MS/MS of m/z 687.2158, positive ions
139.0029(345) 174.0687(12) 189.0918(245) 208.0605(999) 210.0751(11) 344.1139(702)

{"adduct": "[2M+H]+", "formula": "C18H17NO6", "fragments": "344.1139 C18H18NO6+, 208.0605 C10H10NO4+, 139.0029 C6H3O4+", "smiles": "O=C(O)c1coc(C(=O)N2CCCC2c2ccc3c(c2)OCCO3)c1", "instrument": "Bruker timsTOF Pro 2", "collision_energy": "stepped 20/40/60 eV", "ccs": "252.3"}
